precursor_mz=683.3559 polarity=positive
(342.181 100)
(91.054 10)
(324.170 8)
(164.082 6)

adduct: [2M+H]+
formula: C19H23N3O3
precursor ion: C38H47N6O6+
fragments: 342.181 C19H24N3O3+, 324.170 C19H22N3O2+, 91.054 C7H7+
smiles: Cn1nc2c(cc1=O)CN(C(=O)C(C)(O)CCc1ccccc1)CC2
instrument: Bruker timsTOF Pro 2
collision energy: 20/40/60 eV combined
ccs: 254.8
